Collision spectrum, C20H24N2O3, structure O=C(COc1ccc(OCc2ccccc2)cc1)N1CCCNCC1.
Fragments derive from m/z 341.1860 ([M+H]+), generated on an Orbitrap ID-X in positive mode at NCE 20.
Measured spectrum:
# ABUNDANT (above 30% of base peak)
101.1068 [C5H13N2+]	341.1856 [C20H25N2O3+]
# LESS ABUNDANT (5-30%)
99.0912 [C5H11N2+]	298.1439 [C18H20NO3+]	323.1755 [C20H23N2O2+]
# LOW ABUNDANCE (below 5%)
58.0648 [C3H8N+]	83.0725 [C5H9N+]	91.0538 [C7H7+]
